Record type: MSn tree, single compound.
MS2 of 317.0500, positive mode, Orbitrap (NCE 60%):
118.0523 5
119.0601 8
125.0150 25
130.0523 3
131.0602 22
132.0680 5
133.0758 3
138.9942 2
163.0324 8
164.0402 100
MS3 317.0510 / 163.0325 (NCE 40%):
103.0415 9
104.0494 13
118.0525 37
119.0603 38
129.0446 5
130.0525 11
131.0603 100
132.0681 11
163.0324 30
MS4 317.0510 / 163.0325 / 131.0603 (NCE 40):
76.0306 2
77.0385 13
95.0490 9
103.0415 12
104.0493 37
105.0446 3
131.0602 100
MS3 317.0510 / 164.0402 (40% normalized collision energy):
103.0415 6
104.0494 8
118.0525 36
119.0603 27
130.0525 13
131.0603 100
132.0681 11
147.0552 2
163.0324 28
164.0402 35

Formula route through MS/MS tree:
C16H14ClN2OS+, minus C8H7ClO gives C8H7N2S+, minus S gives C8H7N2+
C16H14ClN2OS+, minus C8H6ClO gives C8H8N2S+
{"adduct": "[M+H]+", "formula": "C16H13ClN2OS", "name": "1-(4-chlorophenyl)-2-[(1-methyl-1H-benzimidazol-2-yl)sulfanyl]ethanone", "smiles": "Cn1c(SCC(=O)c2ccc(Cl)cc2)nc2ccccc21"}
